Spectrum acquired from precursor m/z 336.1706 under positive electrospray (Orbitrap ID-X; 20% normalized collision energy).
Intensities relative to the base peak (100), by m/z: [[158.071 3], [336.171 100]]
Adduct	[M+H]+
Formula	C20H21N3O2
Smiles	n1cnc2ccccc2c1N1CCC(c2cccc(OC)c2OC)C1
